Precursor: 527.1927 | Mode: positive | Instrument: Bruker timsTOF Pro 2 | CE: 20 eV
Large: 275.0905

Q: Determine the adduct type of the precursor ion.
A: [2M+Na]+
Q: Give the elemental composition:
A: C14H12N4O
